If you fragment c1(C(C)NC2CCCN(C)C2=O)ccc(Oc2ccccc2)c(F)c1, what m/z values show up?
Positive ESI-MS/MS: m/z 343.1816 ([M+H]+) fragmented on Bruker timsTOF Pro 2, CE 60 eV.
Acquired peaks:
strong (30-100%): m/z 122.053 [C8H7F+] 77.039 [C6H5+] 84.081 [C5H10N+] 109.045 [C7H6F+]
medium (5-30%): m/z 159.060 [C11H8F+] 96.037 [C6H5F+] 121.045 [C8H6F+] 65.039 [C5H5+] 139.056 [C8H8FO+] 91.055 152.063 [C9H9FO+] 172.070 [C12H9F+] 70.065 [C4H8N+] 165.071 [C10H10FO+] 93.034 [C6H5O+] 171.061 [C12H8F+]
